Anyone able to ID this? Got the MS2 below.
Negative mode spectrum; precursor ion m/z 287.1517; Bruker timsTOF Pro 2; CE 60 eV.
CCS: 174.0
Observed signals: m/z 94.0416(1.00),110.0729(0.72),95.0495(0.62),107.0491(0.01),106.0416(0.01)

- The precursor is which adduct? [M-H]-
- Formula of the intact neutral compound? C15H20N4O2
- Putative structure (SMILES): Cc1cccc(C(=O)NCCn2cnnc2C(C)C)c1O
- Compound: 2-hydroxy-3-methyl-N-{2-[3-(propan-2-yl)-4H-1,2,4-triazol-4-yl]ethyl}benzamide
